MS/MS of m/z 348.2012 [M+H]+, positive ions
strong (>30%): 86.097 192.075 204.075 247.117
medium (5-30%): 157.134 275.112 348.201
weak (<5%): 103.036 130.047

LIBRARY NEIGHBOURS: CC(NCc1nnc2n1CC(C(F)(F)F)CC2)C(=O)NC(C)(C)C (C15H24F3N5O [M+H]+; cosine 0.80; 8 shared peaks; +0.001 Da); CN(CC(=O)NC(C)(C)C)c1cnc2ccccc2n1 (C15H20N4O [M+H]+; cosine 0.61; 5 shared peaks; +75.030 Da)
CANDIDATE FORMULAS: C17H28ClF2N3 (-0.2 ppm), C15H24F3N5O (+1.8 ppm), C14H28F3NO5 (+5.7 ppm), C10H27F2N7O2S (+7.0 ppm), C15H30N3O4P (-10.0 ppm); 25 CHNOPSFCl formulas within 10 ppm
FORMULA: C15H24F3N5O
FRAGMENTS: 275.112 C11H14F3N4O+, 247.117 C10H14F3N4+, 204.075 C8H9F3N3+, 192.075 C7H9F3N3+, 86.097 C5H12N+
NEUTRAL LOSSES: C4H11N (diethylamine) to 275.112
SMILES: CCN(CC)C(=O)C(C)NCc1nnc2n1CC(C(F)(F)F)CC2
INSTRUMENT: Bruker timsTOF Pro 2
COLLISION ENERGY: stepped 20/40/60 eV
CCS: 179.0
